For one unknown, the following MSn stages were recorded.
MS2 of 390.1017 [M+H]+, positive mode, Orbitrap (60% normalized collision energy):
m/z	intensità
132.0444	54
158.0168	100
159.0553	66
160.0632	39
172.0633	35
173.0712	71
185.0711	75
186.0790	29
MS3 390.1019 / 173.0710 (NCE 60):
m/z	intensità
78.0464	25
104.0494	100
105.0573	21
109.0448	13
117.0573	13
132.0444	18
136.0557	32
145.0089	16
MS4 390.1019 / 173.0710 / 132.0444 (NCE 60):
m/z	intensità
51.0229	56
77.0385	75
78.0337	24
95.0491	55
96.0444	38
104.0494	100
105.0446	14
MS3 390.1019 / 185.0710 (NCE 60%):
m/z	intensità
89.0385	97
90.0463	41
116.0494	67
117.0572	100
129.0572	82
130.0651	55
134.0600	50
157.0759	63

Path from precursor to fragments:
C19H18ClFN3O3+, minus C9H9ClFNO2 gives C10H9N2O+, minus C2H3N gives C8H6NO+
C19H18ClFN3O3+, minus C8H9ClFNO2 gives C11H9N2O+
FORMULA	C19H17ClFN3O3
SMILES	COCc1nc2cc(NC3CCN(c4ccc(F)c(Cl)c4)C3=O)ccc2o1
NAME	1-(3-chloro-4-fluorophenyl)-3-{[2-(methoxymethyl)-1,3-benzoxazol-5-yl]amino}pyrrolidin-2-one
